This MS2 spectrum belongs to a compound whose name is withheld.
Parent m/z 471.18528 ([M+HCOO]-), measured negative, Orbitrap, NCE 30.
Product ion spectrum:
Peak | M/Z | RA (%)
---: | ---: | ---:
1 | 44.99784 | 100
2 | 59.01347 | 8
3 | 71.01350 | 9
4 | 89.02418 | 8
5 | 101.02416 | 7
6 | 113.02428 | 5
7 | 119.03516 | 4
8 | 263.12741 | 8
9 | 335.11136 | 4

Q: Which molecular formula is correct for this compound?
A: C21H30O9
Q: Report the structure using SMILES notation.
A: C=C1C(=O)OC2C1CCC(C)(O)C1CC(OC3OC(CO)C(O)C(O)C3O)C(=C)C21
